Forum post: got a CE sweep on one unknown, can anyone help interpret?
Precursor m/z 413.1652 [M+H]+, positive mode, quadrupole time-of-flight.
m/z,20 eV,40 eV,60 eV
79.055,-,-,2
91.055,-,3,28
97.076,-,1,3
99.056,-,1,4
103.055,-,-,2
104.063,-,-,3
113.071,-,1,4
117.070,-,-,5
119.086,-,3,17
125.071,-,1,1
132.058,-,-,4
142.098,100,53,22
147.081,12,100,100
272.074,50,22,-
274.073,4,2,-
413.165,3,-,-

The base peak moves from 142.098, C6H12N3O+, at the lowest energy to 147.081, C10H11O+, at the highest.
1. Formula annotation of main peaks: 272.074 C15H14NO2S+, 147.081 C10H11O+, 142.098 C6H12N3O+, 119.086 C9H11+, 91.055 C7H7+
2. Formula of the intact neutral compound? C21H24N4O3S
3. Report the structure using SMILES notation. CC(C)c1ccc(C(=O)Nc2sccc2C(=O)N2CCN3C(=O)NCC3C2)cc1
